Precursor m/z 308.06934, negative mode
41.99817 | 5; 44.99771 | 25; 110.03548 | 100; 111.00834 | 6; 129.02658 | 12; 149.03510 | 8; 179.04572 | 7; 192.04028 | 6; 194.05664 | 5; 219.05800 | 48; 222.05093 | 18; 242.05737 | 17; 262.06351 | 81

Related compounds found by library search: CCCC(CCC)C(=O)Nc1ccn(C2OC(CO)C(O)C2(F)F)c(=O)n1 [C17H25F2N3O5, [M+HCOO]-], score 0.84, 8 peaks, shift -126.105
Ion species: [M+HCOO]-
Mass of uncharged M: 263.0718
Based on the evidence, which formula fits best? C9H11F2N3O4
Any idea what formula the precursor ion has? C10H12F2N3O6-
Top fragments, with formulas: 262.06351 C9H10F2N3O4-, 242.05737 C9H9FN3O4-, 222.05093 C9H8N3O4-, 219.05800 C8H9F2N2O3-, 179.04572 C8H7N2O3-, 149.03510 C7H5N2O2-, 129.02658 C5H3F2N2-, 110.03548 C4H4N3O-
Notable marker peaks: 41.99817 = cyanate
Inferred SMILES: Nc1ccn(C2OC(CO)C(O)C2(F)F)c(=O)n1
What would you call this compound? gemcitabine
Instrument: Orbitrap ID-X
Energy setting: NCE 20%
